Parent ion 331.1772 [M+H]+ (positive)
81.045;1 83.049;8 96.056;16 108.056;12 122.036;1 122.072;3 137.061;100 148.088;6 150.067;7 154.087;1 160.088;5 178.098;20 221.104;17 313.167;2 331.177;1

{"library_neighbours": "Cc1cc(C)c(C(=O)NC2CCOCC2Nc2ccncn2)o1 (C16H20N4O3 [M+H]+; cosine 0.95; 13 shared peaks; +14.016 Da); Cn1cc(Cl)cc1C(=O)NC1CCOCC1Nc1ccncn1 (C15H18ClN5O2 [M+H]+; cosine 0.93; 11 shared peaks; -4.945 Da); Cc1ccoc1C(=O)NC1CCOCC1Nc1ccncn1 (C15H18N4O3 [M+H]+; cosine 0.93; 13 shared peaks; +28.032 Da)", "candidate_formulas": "C14H23FN4O4 (-1.2 ppm), C17H22N4O3 (+2.2 ppm), C15H27N2O4P (-2.8 ppm), C13H28ClFN2O4 (-6.8 ppm); 39 CHNOPSFCl formulas within 10 ppm", "formula": "C17H22N4O3", "fragments": "221.104 C10H13N4O2+; 178.098 C9H12N3O+; 150.067 C7H8N3O+; 148.088 C8H10N3+; 137.061 C8H9O2+; 108.056 C5H6N3+; 96.056 C4H6N3+; 83.049 C5H7O+", "smiles": "c1(C)cc(CC)oc1C(=O)NC1CCOCC1Nc1ccncn1", "instrument": "Bruker timsTOF Pro 2", "collision_energy": "40 eV", "ccs": "187.1"}
